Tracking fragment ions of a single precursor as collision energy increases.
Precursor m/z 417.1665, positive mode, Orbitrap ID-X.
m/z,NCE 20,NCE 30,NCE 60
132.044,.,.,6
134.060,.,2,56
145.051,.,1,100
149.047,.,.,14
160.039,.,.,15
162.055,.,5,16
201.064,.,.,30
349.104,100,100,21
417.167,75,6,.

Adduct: [M+H]+
Formula: C22H20N6O3
Smiles: O=C1COc2ccccc2N1Cc1nc(-c2ccc3c(c2)nnn3C2CCCC2)no1
